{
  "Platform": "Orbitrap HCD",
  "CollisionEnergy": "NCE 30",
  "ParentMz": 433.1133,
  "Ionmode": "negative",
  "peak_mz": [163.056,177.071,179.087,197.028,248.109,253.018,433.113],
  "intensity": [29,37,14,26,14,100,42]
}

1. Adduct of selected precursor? [M-H]-
2. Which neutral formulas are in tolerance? C22H21ClF2N2O3 (-0.7 ppm), C17H33Cl2O4PS (-1.9 ppm), C10H23F4N4O8P (+3.7 ppm), C18H22F4N4S2 (-3.7 ppm); 144 CHNOPSFCl formulas within 5 ppm
3. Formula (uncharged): C22H21ClF2N2O3
4. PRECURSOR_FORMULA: C22H20ClF2N2O3-
5. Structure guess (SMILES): O=C1C(NC(=O)C2(c3ccc(F)cc3)CCOCC2)CCN1c1ccc(Cl)c(F)c1
